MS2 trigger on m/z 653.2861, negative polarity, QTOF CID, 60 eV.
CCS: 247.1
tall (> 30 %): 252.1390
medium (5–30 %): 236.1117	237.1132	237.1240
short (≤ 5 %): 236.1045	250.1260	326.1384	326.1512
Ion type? [2M-H]-
Exact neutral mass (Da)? 327.1471
Precursor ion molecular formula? C38H41N2O8-
Exercise: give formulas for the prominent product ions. 326.1384 C19H20NO4-, 252.1390 C17H18NO-, 250.1260 C17H16NO-
m/z 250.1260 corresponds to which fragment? C17H16NO-
Best-fit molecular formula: C19H21NO4
RDBE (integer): 10
What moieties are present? carboxylic acid, methoxy, benzene ring, pyridine
Library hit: rac-(2R,3R)-2-[5-(4-methoxy-2,6-dimethylphenyl)pyridin-3-yl]oxolane-3-carboxylic acid
Propose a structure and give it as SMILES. COc1cc(C)c(-c2cncc(C3OCCC3C(=O)O)c2)c(C)c1
